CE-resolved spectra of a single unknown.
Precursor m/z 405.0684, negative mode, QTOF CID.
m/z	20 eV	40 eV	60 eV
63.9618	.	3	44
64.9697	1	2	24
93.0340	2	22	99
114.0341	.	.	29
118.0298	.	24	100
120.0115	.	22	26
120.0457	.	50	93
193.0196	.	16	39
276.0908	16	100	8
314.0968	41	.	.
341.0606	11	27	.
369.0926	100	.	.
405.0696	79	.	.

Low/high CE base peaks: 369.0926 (C19H17N2O4S-) / 118.0298 (C7H4NO-).
adduct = [M-H]-
formula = C19H19ClN2O4S
smiles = O=C(NC1CCOc2ccccc21)c1ccc(Cl)c(S(=O)(=O)NC2CC2)c1
